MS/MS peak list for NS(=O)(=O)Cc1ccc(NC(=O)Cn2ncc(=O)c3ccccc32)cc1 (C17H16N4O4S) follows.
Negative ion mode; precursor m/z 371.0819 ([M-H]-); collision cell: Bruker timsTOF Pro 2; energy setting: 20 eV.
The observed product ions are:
61.9709 21 NOS-
79.9817 413 H2NO2S-
129.0457 52 C8H5N2-
145.0407 20 C8H5N2O-
159.0565 122 C9H7N2O-
185.0343 30
307.1204 999
371.0826 99 C17H15N4O4S-
Collision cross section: 191.0
